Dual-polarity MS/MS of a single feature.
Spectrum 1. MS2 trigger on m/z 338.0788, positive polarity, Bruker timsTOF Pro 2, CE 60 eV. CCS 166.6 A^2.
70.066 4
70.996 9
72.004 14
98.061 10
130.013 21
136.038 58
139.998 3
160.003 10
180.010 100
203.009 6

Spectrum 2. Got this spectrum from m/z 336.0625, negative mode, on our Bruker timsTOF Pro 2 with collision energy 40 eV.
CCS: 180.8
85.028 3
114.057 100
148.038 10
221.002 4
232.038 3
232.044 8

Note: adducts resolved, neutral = 337.0715 from 338.0788 as [M+H]+, 337.0698 from 336.0625 as [M-H]-.
- Formula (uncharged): C12H14F3N3O3S
- Fragment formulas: from the [M-H]- precursor, 221.002 C9H5N2O3S-; 114.057 C5H8NO2-; 85.028 C2H4F3-
- Name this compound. 1-{[2,2,2-trifluoro-1-(4-methyl-1,3-thiazol-2-yl)ethyl]carbamoyl}pyrrolidine-3-carboxylic acid
- Can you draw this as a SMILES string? Cc1csc(C(NC(=O)N2CCC(C(=O)O)C2)C(F)(F)F)n1
